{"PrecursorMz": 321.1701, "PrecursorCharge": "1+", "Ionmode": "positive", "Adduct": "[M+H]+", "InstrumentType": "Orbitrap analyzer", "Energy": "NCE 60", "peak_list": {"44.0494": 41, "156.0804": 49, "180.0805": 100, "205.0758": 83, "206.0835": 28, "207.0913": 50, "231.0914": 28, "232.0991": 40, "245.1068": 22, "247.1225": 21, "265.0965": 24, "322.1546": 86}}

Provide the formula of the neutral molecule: C19H20N4O. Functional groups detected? amide; secondary amine; benzene ring; piperidine; pyrazole. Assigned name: Niraparib. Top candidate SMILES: NC(=O)c1cccc2cn(-c3ccc(C4CCCNC4)cc3)nc12.
